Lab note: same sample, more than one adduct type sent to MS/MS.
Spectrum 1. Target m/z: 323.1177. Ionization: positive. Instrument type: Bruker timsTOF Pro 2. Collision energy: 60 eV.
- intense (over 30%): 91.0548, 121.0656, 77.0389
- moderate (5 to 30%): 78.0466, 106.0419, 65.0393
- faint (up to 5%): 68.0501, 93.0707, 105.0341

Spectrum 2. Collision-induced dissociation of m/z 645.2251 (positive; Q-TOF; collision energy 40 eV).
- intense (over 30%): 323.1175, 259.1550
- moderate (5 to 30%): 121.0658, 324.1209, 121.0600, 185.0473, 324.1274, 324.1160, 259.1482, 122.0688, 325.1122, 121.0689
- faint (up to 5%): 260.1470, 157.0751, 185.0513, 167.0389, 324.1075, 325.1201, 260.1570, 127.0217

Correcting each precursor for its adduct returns 322.1104 from 323.1177 as [M+H]+; 322.1089 from 645.2251 as [2M+H]+.
- Which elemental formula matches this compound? C14H18N4O3S
- Which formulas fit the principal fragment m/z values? from the [M+H]+ precursor, 121.0656 C8H9O+; 91.0548 C7H7+; 78.0466 C6H6+; 77.0389 C6H5+; 65.0393 C5H5+
- Proposed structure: COc1cccc(CS(=O)(=O)NC2CCCn3ncnc32)c1
